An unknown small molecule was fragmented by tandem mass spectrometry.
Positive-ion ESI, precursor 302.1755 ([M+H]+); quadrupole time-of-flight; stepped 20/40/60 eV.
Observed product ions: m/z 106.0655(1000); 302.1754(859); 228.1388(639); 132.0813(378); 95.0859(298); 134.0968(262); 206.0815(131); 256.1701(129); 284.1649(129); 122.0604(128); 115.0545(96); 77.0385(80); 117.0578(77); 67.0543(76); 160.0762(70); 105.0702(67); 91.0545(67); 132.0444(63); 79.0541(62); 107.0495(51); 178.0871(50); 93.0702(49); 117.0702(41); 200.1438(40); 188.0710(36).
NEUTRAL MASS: 301.1678
PRECURSOR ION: C18H24NO3+
FRAGMENTS: 228.1388 C15H18NO+, 134.0968 C9H12N+, 132.0813 C9H10N+, 106.0655 C7H8N+, 95.0859 C7H11+
NEUTRAL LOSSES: C3H6O2 (C3H6O2 (methyl acetate or propionic acid)) to 228.1388
FORMULA: C18H23NO3
RDBE: 8
SMILES: CC(Cc1ccc(NC(=O)C2CCC=CCC2)cc1)C(=O)O
